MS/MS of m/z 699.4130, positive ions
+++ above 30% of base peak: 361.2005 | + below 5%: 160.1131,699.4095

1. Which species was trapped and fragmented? [2M+Na]+
2. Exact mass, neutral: 338.2107
3. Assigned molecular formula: C20H26N4O
4. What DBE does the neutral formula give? 10
5. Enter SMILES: C1CCC(N(C)C(=O)c2cc(N(C)C)ccn2)CN1c1ccccc1
6. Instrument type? Bruker timsTOF Pro 2
7. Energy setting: stepped 20/40/60 eV
8. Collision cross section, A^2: 269.9
